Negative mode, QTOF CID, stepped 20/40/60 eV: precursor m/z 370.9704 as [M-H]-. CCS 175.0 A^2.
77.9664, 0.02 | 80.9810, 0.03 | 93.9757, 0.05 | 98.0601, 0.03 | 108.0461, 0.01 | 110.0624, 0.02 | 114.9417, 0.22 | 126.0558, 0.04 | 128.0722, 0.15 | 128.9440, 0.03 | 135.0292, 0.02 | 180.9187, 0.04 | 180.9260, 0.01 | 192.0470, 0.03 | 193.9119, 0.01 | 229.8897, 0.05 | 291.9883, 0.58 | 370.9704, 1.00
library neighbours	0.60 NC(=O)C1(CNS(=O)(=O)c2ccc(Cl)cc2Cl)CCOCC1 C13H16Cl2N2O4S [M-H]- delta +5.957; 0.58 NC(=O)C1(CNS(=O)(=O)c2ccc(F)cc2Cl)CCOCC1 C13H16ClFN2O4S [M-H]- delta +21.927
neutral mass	371.9772
formula	C11H14Cl2N2O4S2
fragments	291.9883 C10H11ClNO3S2-; 229.8897 C4H2Cl2NO2S2-; 180.9187 C4H2ClO2S2-; 128.0722 C6H10NO2-; 126.0558 C6H8NO2-; 114.9417 C4ClS-
rdbe	5
groups	amide, sulfonamide, thiophene, aryl chloride
smiles	NC(=O)C1(CNS(=O)(=O)c2cc(Cl)sc2Cl)CCOCC1
